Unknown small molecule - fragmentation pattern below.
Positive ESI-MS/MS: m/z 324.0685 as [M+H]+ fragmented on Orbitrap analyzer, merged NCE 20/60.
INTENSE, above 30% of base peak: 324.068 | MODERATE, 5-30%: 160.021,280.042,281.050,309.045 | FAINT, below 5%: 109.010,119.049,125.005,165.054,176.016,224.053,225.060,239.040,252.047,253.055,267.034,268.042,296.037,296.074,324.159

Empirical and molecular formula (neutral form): C18H13NO3S. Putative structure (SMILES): CCc1cc2c(=O)c(-c3nc4ccccc4s3)coc2cc1O.
